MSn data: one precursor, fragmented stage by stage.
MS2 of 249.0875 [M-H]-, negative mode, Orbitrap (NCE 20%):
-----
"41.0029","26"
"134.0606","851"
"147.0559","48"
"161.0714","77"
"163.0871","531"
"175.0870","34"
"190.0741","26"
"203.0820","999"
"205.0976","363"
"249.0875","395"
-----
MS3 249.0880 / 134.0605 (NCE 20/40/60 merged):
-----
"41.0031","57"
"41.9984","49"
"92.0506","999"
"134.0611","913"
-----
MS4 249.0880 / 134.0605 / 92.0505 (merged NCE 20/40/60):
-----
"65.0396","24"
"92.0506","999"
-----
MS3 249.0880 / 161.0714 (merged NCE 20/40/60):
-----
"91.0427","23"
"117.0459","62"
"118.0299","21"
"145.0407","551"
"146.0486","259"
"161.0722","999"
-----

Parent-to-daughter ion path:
C12H13N2O4-, minus C4H5NO3 gives C8H8NO-, minus C2H2O gives C6H6N-
C12H13N2O4-, minus C3H4O3 gives C9H9N2O-
FORMULA: C12H14N2O4
SMILES: CC(=O)Nc1ccc(C(=O)N(C)CC(=O)O)cc1
